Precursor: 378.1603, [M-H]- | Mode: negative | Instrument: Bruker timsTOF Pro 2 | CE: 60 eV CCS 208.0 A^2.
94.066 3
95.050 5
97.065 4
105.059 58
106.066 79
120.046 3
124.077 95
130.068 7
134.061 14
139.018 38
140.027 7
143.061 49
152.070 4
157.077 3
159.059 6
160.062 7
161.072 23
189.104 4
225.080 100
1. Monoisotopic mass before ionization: 379.1663
2. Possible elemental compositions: C12H26ClN9OS (+1.6 ppm), C19H26ClN3O3 (+3.4 ppm), C14H24ClF2N7O (-6.1 ppm), C15H22FN9S (-7.2 ppm); 76 CHNOPSFCl formulas within 10 ppm
3. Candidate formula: C19H26ClN3O3
4. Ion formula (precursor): C19H25ClN3O3-
5. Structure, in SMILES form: O=C(CCCNC(=O)C1CC1)Nc1ccc(Cl)c(CN2CCOCC2)c1
